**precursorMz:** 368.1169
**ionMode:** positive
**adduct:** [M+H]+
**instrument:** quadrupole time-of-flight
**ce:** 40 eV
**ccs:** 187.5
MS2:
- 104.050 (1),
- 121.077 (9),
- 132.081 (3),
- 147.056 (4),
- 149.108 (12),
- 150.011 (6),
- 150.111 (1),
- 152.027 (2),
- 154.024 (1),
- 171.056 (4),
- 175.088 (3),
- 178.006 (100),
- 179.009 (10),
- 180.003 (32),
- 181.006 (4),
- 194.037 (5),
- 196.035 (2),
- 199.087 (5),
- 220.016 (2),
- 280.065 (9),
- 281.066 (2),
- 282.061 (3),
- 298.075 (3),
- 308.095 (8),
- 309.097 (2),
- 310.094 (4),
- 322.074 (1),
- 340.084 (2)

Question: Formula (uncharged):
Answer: C20H18ClN3O2
Question: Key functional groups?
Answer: amide; benzene ring; pyridine; aryl chloride
Question: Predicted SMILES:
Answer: Cc1onc(-c2ccccc2Cl)c1C(=O)Nc1ccc(C2CCC2)cn1
Question: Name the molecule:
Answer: 3-(2-chlorophenyl)-N-(5-cyclobutylpyridin-2-yl)-5-methyl-1,2-oxazole-4-carboxamide
